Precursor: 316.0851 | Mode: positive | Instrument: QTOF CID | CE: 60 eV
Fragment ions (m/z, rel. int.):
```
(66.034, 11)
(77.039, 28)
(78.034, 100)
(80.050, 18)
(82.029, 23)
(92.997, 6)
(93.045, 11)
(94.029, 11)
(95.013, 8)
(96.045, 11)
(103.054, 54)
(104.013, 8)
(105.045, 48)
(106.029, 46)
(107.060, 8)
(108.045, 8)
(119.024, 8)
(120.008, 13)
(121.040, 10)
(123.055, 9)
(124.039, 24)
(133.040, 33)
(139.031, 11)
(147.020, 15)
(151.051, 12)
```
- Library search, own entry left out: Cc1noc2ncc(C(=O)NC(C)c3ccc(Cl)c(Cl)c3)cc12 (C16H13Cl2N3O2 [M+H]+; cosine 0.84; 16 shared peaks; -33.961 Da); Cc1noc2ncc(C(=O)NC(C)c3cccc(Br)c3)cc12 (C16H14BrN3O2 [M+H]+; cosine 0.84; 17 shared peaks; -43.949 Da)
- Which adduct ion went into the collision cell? [M+H]+
- Possible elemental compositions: C16H14ClN3O2 (+1.2 ppm), C11H19F2NO3S2 (+1.2 ppm), C17H17NOS2 (+8.5 ppm); 56 CHNOPSFCl formulas within 10 ppm
- MolecularFormula: C16H14ClN3O2
- Major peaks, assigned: 147.020 C7H3N2O2+; 133.040 C7H5N2O+; 105.045 C6H5N2+; 103.054 C8H7+; 77.039 C6H5+
- Substructures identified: amide; benzene ring; pyridine; aryl chloride
- Assigned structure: Cc1noc2ncc(C(=O)NC(C)c3ccc(Cl)cc3)cc12
